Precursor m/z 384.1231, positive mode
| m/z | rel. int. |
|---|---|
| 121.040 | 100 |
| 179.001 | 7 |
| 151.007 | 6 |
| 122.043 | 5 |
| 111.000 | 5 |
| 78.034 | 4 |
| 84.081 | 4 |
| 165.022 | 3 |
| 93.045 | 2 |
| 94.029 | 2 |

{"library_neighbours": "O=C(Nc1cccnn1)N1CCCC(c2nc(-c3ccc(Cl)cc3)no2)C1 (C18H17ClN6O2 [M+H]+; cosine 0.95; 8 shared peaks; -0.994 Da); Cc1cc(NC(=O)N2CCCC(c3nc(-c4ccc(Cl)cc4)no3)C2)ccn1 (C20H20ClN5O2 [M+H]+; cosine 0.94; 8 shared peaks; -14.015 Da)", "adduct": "[M+H]+", "neutral_mass": "383.1149", "candidate_formulas": "C19H18ClN5O2 (+2.4 ppm), C15H23ClFNO7 (+2.9 ppm), C14H19Cl2N9 (+4.6 ppm), C15H24Cl2FN3O3 (-5.4 ppm), C13H25N3O6S2 (-6.9 ppm); 131 CHNOPSFCl formulas within 10 ppm", "formula": "C19H18ClN5O2", "groups": "urea, benzene ring, pyridine, piperidine, aryl chloride", "smiles": "O=C(Nc1cccnc1)N1CCCC(c2nc(-c3ccc(Cl)cc3)no2)C1", "instrument": "Bruker timsTOF Pro 2", "collision_energy": "60 eV", "ccs": "187.7"}
